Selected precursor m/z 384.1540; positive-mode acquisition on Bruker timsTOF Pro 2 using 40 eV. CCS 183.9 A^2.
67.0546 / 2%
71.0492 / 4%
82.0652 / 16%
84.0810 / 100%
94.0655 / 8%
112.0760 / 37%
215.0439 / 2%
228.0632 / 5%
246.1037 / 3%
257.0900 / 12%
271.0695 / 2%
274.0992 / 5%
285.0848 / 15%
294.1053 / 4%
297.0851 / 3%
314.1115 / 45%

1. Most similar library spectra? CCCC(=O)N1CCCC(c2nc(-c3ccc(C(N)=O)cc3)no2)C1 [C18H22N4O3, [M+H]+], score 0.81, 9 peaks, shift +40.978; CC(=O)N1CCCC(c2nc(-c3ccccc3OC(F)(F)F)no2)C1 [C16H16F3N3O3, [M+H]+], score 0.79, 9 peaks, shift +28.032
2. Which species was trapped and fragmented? [M+H]+
3. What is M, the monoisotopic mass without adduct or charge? 383.1457
4. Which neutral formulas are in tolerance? C14H30N3O3PS2 (+0.3 ppm), C18H20F3N3O3 (+2.7 ppm), C12H22FN5O8 (+3.9 ppm); 99 CHNOPSFCl formulas within 10 ppm
5. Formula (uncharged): C18H20F3N3O3
6. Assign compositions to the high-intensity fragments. 314.1115 C14H15F3N3O2+, 294.1053 C14H14F2N3O2+, 285.0848 C13H12F3N2O2+, 257.0900 C12H12F3N2O+, 112.0760 C6H10NO+, 94.0655 C6H8N+, 84.0810 C5H10N+, 82.0652 C5H8N+
7. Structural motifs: amide, benzene ring, piperidine, aryl fluoride
8. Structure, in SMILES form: CCCC(=O)N1CCCC(c2nc(-c3cc(OC(F)F)ccc3F)no2)C1
